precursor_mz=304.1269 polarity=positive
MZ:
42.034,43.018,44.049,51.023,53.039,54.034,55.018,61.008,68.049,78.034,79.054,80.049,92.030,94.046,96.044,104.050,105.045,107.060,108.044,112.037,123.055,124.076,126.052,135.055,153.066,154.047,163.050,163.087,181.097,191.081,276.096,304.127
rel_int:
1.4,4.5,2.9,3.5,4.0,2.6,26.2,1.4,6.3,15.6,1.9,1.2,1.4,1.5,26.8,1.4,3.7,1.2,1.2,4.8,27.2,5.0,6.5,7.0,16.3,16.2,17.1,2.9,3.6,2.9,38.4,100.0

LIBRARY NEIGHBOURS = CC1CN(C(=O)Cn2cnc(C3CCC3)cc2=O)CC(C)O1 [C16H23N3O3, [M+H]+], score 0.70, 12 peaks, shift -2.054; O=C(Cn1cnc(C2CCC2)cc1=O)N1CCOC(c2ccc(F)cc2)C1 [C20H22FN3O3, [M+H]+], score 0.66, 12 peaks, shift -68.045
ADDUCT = [M+H]+
NEUTRAL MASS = 303.1195
FORMULA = C13H16F3N3O2
NEUTRAL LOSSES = C2H4 (ethylene) to 276.096
SMILES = CN(CC(F)(F)F)C(=O)Cn1cnc(C2CCC2)cc1=O
INSTRUMENT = Orbitrap ID-X, MSn scans merged into one pseudo-MS2
COLLISION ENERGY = NCE 20/40/45/60 merged
